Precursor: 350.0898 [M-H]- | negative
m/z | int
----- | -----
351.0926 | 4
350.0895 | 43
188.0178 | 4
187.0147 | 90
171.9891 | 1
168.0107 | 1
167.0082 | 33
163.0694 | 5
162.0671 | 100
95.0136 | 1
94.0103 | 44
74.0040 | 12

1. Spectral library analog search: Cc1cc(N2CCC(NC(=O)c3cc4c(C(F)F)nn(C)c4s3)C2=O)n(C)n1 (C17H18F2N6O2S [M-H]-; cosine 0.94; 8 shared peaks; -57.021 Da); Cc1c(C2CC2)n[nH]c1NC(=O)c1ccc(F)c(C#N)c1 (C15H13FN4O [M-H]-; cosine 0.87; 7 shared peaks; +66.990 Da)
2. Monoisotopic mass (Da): 351.0965
3. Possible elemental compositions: C15H15F2N5OS (+1.5 ppm), C10H19F2NO10 (-1.8 ppm), C9H23ClN3O7P (+2.5 ppm), C13H21NO8S (-4.9 ppm), C17H16ClF2N3O (+5.9 ppm); 91 CHNOPSFCl formulas within 10 ppm
4. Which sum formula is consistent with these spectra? C15H15F2N5OS
5. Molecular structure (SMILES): Cn1nc(C(F)F)c2cc(C(=O)NC3CCc4[nH]ncc4C3)sc21
6. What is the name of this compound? 3-(difluoromethyl)-1-methyl-N-(4,5,6,7-tetrahydro-1H-indazol-5-yl)-1H-thieno[2,3-c]pyrazole-5-carboxamide
7. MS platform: Bruker timsTOF Pro 2
8. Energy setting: 20/40/60 eV combined
9. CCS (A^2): 186.2
